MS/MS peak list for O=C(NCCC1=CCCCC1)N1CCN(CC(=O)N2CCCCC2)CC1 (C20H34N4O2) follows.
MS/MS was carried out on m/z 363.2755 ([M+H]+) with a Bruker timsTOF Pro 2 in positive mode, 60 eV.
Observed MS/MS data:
m/z: 99.092 Int.: 100 C5H11N2+ / m/z: 70.066 Int.: 18 C4H8N+ / m/z: 125.072 Int.: 14 C6H9N2O+ / m/z: 84.069 Int.: 9 C4H8N2+ / m/z: 70.030 Int.: 3 C3H4NO+
m/z: 127.087 Int.: 3 C6H11N2O+ / m/z: 82.066 Int.: 2 C5H8N+ / m/z: 98.097 Int.: 2 C6H12N+
